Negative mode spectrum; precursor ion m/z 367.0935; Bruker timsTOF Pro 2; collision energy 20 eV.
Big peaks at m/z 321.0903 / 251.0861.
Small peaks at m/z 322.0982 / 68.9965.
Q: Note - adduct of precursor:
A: [M+HCOO]-
Q: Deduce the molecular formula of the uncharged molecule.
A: C13H17F3N2O2S
Q: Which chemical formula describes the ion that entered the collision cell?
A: C14H18F3N2O4S-
Q: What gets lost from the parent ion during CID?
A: CH2O2 (formic acid from the adduct) to 321.0903
Q: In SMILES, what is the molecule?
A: O=C(NC1CCN(CC(O)C(F)(F)F)CC1)c1ccsc1
